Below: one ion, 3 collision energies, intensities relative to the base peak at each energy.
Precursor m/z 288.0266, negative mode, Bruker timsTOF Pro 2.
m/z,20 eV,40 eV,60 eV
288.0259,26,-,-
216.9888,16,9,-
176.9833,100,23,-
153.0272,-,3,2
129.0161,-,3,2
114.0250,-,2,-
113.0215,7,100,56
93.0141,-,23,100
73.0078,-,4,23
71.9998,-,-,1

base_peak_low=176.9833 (C6H3F2O2S-); base_peak_high=93.0141 (C6H2F-)
1. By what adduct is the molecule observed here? [M-H]-
2. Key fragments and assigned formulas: 176.9833 C6H3F2O2S-; 113.0215 C6H3F2-; 93.0141 C6H2F-; 73.0078 C6H-
3. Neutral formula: C10H9F2N3O3S
4. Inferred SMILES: CCc1nc(NS(=O)(=O)c2cc(F)cc(F)c2)no1
